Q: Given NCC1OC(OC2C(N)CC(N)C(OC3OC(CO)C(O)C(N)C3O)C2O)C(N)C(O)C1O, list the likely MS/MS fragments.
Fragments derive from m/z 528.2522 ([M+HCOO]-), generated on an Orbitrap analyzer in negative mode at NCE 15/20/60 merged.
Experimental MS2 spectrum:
mid-size peaks (5-30%): 71.013 [C3H3O2-] 88.040 [C3H6NO2-] 100.040 [C4H6NO2-] 160.061 321.177 [C12H25N4O6-]
big peaks (30-100%): 59.013 [C2H3O2-] 161.092 482.245 [C18H36N5O10-]
